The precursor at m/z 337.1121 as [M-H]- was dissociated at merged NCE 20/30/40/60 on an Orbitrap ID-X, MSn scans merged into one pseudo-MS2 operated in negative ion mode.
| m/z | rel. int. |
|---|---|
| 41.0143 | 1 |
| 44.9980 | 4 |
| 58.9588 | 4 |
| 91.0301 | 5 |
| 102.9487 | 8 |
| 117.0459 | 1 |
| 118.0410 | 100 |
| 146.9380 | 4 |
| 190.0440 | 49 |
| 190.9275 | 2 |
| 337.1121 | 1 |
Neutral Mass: 338.1201
Candidate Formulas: C9H22Cl2F2N6O (-1.9 ppm), C18H18N4OS (-2.2 ppm), C12H23ClF4N2S (-3.8 ppm), C12H23ClN4O3S (+4.3 ppm), C10H16F6N4O2 (+4.8 ppm); 36 CHNOPSFCl formulas within 5 ppm
Formula: C18H18N4OS
Fragments: 190.0440 C9H8N3S-; 91.0301 C5H3N2-
Groups: amide, benzene ring, pyridine, thiazole
Smiles: CCc1ccccc1NC(=O)Cc1csc(Nc2ccccn2)n1
